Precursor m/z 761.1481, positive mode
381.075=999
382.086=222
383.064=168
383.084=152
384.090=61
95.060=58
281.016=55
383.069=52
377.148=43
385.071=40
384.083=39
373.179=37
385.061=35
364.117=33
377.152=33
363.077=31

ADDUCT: [2M+H]+
FORMULA: C16H17ClN4O3S
SMILES: Cn1cc(C2CN(S(=O)(=O)c3cc(Cl)ccc3C#N)CC2CO)cn1
NAME: 4-chloro-2-{[(3S,4R)-3-(hydroxymethyl)-4-(1-methyl-1H-pyrazol-4-yl)pyrrolidin-1-yl]sulfonyl}benzonitrile
INSTRUMENT: Bruker timsTOF Pro 2
COLLISION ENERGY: 40 eV
